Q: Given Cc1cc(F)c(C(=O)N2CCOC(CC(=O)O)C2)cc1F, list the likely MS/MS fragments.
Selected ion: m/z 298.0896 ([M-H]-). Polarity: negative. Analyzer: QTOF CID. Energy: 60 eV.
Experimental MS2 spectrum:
87.024 39 C7H3-
107.030 100 C7H4F-
125.040 6
127.035 9 C7H5F2-
154.045 4
Ion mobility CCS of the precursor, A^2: 171.8
